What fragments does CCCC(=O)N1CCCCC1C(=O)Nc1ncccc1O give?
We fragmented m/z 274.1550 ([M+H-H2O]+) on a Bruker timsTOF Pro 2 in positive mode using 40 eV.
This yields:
strong (>30%): 163.0860 [C9H11N2O+] 94.0293 [C5H4NO+]
medium (5-30%): 133.0504 [C8H7NO+] 121.0396 [C6H5N2O+]
CCS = 160.8
